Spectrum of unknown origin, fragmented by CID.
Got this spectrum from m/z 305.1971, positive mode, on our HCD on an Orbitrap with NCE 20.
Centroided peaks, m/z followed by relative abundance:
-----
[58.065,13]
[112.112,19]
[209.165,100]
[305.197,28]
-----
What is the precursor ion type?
[M+H]+
Neutral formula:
C16H24N4O2
Compound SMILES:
c1ccnc(OCC2CCCN(CC3CC(=O)N(C)C3)C2)n1
